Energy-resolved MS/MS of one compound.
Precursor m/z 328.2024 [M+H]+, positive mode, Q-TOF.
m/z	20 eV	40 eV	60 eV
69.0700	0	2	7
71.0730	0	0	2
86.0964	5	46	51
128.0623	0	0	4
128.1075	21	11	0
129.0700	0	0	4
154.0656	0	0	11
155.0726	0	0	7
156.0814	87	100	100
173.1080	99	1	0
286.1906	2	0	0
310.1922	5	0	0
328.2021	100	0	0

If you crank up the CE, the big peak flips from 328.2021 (C19H26N3O2+) to 156.0814 (C11H10N+).
FORMULA: C19H25N3O2
SMILES: CC(=O)NC(C(=O)NCCc1cccc2cccnc12)C(C)(C)C
